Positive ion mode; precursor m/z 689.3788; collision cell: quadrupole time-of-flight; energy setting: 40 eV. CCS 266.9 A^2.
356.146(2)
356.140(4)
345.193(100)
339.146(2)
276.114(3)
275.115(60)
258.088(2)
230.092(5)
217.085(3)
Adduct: [2M+H]+
Neutral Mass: 344.1848
Formula: C18H24N4O3
Fragments: 345.193 C18H25N4O3+; 275.115 C13H15N4O3+; 230.092 C12H12N3O2+
Smiles: CC(C)C(C)NC(=O)COc1ccc(NC(=O)c2cnn(C)c2)cc1
